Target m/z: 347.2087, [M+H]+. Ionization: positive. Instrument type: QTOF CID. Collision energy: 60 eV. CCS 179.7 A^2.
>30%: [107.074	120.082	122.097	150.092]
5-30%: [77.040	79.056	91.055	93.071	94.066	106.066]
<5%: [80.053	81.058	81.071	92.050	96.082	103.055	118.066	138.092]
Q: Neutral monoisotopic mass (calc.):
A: 346.2005
Q: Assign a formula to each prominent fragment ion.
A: 150.092 C9H12NO+; 122.097 C8H12N+; 120.082 C8H10N+; 107.074 C7H9N+; 106.066 C7H8N+; 94.066 C6H8N+; 91.055 C7H7+; 79.056 C6H7+
Q: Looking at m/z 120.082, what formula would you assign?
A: C8H10N+
Q: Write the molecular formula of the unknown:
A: C18H26N4O3
Q: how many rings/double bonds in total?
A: 8
Q: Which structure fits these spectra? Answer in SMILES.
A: c1(CN2CCCC(O)(Cc3nc(C)no3)C2)c(C)cc(C)nc1OC
